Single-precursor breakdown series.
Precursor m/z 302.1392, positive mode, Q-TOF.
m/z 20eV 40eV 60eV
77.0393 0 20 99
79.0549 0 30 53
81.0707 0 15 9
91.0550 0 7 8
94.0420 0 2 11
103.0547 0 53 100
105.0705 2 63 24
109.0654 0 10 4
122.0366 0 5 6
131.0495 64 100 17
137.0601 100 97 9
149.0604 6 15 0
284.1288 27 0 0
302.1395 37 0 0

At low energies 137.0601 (C8H9O2+) dominates the spectrum; 103.0547 (C8H7+) does so at high energies.
Precursor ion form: [M+H]+. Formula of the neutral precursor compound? C17H19NO4. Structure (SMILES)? CC(C)c1occc1C(=O)NCCc1ccc(C(=O)O)cc1. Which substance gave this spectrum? 4-(2-{[2-(propan-2-yl)furan-3-yl]formamido}ethyl)benzoic acid.
